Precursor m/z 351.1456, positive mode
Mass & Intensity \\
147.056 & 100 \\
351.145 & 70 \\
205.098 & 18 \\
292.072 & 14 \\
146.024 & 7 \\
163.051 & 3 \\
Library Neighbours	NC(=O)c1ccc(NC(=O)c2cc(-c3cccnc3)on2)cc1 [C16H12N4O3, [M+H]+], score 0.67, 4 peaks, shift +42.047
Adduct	[M+H]+
Formula	C19H18N4O3
Smiles	CCCNC(=O)c1ccccc1NC(=O)c1cc(-c2ccncc2)on1
Name	N-[2-(propylcarbamoyl)phenyl]-5-(pyridin-4-yl)-1,2-oxazole-3-carboxamide
Instrument	Bruker timsTOF Pro 2
Collision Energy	20 eV
Ccs	201.6
